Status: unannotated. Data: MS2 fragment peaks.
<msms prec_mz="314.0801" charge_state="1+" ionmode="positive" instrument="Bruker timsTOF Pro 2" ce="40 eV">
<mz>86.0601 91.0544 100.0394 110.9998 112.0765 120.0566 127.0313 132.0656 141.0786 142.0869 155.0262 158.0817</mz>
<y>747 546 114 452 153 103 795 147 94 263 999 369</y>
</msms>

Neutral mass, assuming [M+H]+: 314.0801 - 1.0073 = 313.0728 Da.
Accurate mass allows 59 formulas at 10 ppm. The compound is C14H16ClNO5 (+3.6 ppm, 7 rings plus double bonds).
Formulas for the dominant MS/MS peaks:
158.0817 C7H12NO3+, loss of C7H5ClO2
155.0262 C8H8ClO+, loss of C6H9NO4
142.0869 C7H12NO2+, loss of C7H5ClO3
132.0656 C5H10NO3+, loss of C9H7ClO2
127.0313 C7H8Cl+, loss of C7H9NO5
112.0765 C6H10NO+, loss of C8H7ClO4
110.9998 C6H4Cl+, loss of C8H13NO5
91.0544 C7H7+, loss of C7H10ClNO5
86.0601 C4H8NO+, loss of C10H9ClO4
Which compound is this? 4-[2-(4-chlorophenoxy)propanoyl]morpholine-2-carboxylic acid, C14H16ClNO5, SMILES CC(Oc1ccc(Cl)cc1)C(=O)N1CCOC(C(=O)O)C1.
